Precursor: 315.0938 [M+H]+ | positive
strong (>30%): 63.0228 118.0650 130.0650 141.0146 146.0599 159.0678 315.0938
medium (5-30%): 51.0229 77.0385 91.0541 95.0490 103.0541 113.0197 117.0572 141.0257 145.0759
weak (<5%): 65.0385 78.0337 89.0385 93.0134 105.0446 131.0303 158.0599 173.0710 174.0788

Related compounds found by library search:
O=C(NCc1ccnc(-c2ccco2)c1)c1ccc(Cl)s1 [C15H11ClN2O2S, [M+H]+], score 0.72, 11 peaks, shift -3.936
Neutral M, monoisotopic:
314.0867
Formula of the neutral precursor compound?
C17H12F2N2O2
Major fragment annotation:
159.0678 C10H9NO+, 146.0599 C9H8NO+, 141.0146 C7H3F2O+, 130.0650 C9H8N+, 118.0650 C8H8N+, 117.0572 C8H7N+, 77.0385 C6H5+, 63.0228 C5H3+
List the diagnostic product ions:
77.0385 = phenyl
Substructures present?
amide; benzene ring; pyridine; furan; aryl fluoride
SMILES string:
c1ccoc1-c1cc(CNC(=O)c2c(F)cccc2F)ccn1
Instrument:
Orbitrap ID-X, MSn scans merged into one pseudo-MS2
Collision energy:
stepped or merged NCE 20/40/60
